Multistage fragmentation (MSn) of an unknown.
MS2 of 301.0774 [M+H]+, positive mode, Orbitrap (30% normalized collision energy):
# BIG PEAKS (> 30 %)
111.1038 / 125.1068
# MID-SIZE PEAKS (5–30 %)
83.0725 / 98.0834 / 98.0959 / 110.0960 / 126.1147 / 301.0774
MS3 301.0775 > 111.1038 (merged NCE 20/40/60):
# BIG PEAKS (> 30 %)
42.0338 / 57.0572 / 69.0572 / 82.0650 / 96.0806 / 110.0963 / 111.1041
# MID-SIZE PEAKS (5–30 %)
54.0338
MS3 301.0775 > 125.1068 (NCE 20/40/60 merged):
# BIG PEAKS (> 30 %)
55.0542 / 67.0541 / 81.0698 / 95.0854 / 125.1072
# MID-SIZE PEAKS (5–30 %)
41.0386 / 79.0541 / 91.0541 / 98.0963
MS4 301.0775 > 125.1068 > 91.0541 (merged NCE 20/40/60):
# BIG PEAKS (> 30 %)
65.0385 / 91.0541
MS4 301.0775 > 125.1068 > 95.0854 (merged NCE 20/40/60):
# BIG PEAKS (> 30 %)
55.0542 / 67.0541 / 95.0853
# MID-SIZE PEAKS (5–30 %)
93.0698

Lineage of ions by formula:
C13H18ClN2O2S+ -(C6H5ClNO2S)-> C7H13N+
C13H18ClN2O2S+ -(C6H5ClO2S)-> C7H13N2+ -(H6N2)-> C7H7+
C13H18ClN2O2S+ -(C6H5ClO2S)-> C7H13N2+ -(H2N2)-> C7H11+
1. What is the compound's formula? C13H17ClN2O2S
2. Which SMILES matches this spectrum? C1CCCC(=NNS(=O)(=O)c2ccc(Cl)cc2)CC1
